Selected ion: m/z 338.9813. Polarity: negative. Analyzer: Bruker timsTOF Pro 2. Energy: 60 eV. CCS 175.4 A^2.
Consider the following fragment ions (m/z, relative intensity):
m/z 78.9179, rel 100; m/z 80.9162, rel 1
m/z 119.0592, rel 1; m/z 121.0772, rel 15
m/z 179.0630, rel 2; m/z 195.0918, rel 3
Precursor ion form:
[M-H]-
Chemical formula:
C13H13BrN2O2S
What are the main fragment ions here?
121.0772 C7H9N2-; 78.9179 Br-
Proposed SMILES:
Cc1ccc(NS(=O)(=O)c2ccccc2Br)c(C)n1
